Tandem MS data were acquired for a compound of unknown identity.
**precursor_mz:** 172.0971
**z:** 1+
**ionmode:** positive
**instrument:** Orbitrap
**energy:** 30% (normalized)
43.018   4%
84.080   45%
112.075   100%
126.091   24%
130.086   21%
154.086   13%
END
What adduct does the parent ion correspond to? [M+H]+
State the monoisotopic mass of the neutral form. 171.0895
State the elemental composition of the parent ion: C8H14NO3+
Assign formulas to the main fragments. 154.086 C8H12NO2+; 130.086 C6H12NO2+; 126.091 C7H12NO+; 112.075 C6H10NO+; 84.080 C5H10N+; 43.018 C2H3O+
Label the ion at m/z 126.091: C7H12NO+
Which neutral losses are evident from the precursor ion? H2O (water) to 154.086; C2H2O (ketene) to 130.086; CH2O2 (formic acid (or H2O + CO)) to 126.091
Structurally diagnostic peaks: 84.080 = tetrahydropyridinium (piperidine type)
Top-ranked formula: C8H13NO3
Total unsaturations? 3
Substructure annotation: carboxylic acid, amide, piperidine
Candidate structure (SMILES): OC(=O)C1CCCN(C(C)=O)C1
